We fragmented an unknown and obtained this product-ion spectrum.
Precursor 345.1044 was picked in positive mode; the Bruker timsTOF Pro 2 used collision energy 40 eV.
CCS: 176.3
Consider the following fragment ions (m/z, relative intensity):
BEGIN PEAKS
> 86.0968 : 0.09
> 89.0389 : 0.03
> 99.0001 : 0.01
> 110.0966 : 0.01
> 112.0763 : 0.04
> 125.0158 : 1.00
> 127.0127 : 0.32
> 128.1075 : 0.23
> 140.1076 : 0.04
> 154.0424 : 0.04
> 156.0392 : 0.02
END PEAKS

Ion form [M+H]+; neutral M computed as 345.1044 - 1.0073 = 344.0971.
Accurate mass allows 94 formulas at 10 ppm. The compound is C15H21ClN2O3S (+2.9 ppm, 6 rings plus double bonds).
The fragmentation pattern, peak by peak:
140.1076 C8H14NO+, loss of C7H8ClNO2S
128.1075 C7H14NO+, loss of C8H8ClNO2S
125.0158 C7H6Cl+, loss of C8H16N2O3S; chlorobenzyl
112.0763 C6H10NO+, loss of C9H12ClNO2S
86.0968 C5H12N+, loss of C10H10ClNO3S
Fragment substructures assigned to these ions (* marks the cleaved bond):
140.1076 *CCC(=O)N1CCCCC1
128.1075 *CC(=O)N1CCCCC1
125.0158 *Cc1ccccc1Cl
112.0763 *C(=O)N1CCCCC1
The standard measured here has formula C15H21ClN2O3S and structure O=C(CCNS(=O)(=O)Cc1ccccc1Cl)N1CCCCC1.
